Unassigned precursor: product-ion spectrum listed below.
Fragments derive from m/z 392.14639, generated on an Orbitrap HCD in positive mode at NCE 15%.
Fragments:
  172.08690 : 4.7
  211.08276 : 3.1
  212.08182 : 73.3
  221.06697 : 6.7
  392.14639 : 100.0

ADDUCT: [M+H]+
NEUTRAL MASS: 391.1393
PRECURSOR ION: C19H18N7O3+
FRAGMENTS: 221.06697 C9H9N4O3+; 212.08182 C12H10N3O+; 172.08690 C10H10N3+
FORMULA: C19H17N7O3
RDBE: 15
GROUPS: amide; benzene ring; imidazole; pyrimidine
SMILES: Cn1c(=O)c2c(ncn2CC(=O)Nc2ccc(-c3ccccc3)nn2)n(C)c1=O
